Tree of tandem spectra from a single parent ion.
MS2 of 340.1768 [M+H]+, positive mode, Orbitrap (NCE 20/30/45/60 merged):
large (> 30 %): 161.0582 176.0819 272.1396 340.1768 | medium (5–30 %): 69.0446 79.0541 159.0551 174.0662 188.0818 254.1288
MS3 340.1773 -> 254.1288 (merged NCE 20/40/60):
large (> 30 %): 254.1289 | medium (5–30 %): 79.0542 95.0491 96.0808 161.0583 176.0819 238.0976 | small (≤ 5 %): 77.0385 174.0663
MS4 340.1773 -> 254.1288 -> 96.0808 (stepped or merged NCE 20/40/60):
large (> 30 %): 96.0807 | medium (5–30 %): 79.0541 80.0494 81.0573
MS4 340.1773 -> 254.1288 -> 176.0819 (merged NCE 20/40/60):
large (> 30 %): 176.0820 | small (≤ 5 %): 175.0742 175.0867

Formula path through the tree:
C18H22N5O2+ -(C3H6N2O)-> C15H16N3O+ -(C9H6N2O)-> C6H10N+
C18H22N5O2+ -(C3H6N2O)-> C15H16N3O+ -(C6H6)-> C9H10N3O+
{"formula": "C18H21N5O2", "smiles": "COc1cccc2c(NC3CC(Cn4ccnc4)CC3O)ncnc12"}
